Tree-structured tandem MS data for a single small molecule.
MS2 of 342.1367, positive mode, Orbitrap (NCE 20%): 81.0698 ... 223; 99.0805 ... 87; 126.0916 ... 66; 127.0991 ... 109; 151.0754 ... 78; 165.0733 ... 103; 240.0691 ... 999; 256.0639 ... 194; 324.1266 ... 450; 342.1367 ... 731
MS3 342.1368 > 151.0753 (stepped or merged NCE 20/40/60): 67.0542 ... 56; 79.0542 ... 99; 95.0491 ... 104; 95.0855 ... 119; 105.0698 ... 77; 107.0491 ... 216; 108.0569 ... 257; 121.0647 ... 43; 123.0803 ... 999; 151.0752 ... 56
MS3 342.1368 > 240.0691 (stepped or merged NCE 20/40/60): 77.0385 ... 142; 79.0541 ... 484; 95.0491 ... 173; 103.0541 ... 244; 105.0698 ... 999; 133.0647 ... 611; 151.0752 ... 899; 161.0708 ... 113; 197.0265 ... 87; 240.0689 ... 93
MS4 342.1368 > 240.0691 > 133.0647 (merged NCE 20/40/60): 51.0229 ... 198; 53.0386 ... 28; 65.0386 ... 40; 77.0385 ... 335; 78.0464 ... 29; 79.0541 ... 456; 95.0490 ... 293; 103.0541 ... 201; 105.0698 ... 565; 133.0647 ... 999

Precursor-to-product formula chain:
C16H24NO5S+ -(C7H13NO3S)-> C9H11O2+
C16H24NO5S+ -(C5H10O2)-> C11H14NO3S+ -(C2H5NO2S)-> C9H9O+
- Give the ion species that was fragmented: [M+H]+
- Molecular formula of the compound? C16H23NO5S
- Proposed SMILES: Cc1cc(C(=O)O)cc(S(=O)(=O)N(C)CC2CCCOC2)c1C
